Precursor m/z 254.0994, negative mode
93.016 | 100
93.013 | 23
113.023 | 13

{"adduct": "[M-H]-", "neutral_mass": "255.1071", "candidate_formulas": "C13H15F2NO2 (-1.6 ppm), C8H16ClF2N5 (+1.8 ppm), C6H12F3N7O (+4.4 ppm); 17 CHNOPSFCl formulas within 10 ppm", "formula": "C13H15F2NO2", "smiles": "CC(c1cc(F)ccc1F)N1CCC(C(=O)O)C1", "instrument": "Bruker timsTOF Pro 2", "collision_energy": "60 eV", "ccs": "162.9"}
